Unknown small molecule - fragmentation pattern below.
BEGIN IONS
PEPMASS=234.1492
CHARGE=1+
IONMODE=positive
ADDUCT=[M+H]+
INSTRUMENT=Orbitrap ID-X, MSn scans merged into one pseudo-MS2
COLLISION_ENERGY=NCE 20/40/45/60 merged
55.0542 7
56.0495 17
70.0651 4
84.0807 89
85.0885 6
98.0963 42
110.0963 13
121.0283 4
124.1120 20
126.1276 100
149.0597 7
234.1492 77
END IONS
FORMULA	C14H19NO2
NAME	Piperoxan
SMILES	c1ccc2c(c1)OCC(CN1CCCCC1)O2
